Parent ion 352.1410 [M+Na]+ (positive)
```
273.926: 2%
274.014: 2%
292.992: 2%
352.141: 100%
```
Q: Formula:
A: C21H19N3O
Q: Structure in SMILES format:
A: CC(=NNC(=O)C(c1ccccc1)c1ccccc1)c1ccccn1
Q: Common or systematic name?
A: 2,2-diphenyl-N'-[1-(2-pyridinyl)ethylidene]acetohydrazide
Q: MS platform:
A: Orbitrap ID-X
Q: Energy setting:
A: 20% (normalized)
